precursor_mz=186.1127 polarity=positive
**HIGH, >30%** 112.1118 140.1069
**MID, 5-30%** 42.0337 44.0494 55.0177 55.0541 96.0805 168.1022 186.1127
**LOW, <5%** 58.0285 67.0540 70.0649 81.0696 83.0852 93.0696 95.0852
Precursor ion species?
[M+H]+
Formula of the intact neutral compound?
C9H15NO3
Annotate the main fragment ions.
168.1022 C9H14NO2+; 140.1069 C8H14NO+; 112.1118 C7H14N+
Sum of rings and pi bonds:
3
Substructures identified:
carboxylic acid, lactam
Name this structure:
2-(2-oxoazocan-1-yl)acetic acid
Best-matching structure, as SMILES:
O=C(O)CN1CCCCCCC1=O
Which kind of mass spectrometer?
Orbitrap ID-X
Energy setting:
stepped or merged NCE 20/30/60
